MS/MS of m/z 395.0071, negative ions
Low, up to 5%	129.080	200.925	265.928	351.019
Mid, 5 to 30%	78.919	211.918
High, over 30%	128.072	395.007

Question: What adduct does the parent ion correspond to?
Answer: [M-H]-
Question: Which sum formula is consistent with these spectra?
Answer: C16H17BrN2O3S
Question: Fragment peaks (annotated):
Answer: 211.918 C7H3BrNS-, 128.072 C6H10NO2-, 78.919 Br-
Question: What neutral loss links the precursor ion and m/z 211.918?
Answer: C9H13NO3
Question: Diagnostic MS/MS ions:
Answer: 78.919 = bromide
Question: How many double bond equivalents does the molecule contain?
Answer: 9
Question: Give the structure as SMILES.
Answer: C1CC(C(=O)O)CCN1C(=O)CCc1nc2cc(Br)ccc2s1
Question: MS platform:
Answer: Bruker timsTOF Pro 2
Question: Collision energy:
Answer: 20/40/60 eV combined
Question: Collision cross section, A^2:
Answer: 192.6
